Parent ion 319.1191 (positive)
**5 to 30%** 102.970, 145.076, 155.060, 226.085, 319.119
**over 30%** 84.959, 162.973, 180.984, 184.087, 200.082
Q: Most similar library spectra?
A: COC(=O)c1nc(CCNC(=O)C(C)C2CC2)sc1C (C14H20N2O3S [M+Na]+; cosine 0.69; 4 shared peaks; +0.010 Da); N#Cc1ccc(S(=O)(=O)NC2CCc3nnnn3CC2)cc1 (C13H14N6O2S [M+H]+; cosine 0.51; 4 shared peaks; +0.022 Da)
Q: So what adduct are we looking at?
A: [M+H]+
Q: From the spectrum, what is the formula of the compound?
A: C18H14N4O2
Q: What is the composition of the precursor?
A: C18H15N4O2+
Q: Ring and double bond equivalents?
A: 14
Q: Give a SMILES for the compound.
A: Nc1cccc(-c2cc3c(Oc4cccc(O)c4)ncnc3[nH]2)c1
Q: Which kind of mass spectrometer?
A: Orbitrap ID-X
Q: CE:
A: NCE 45%
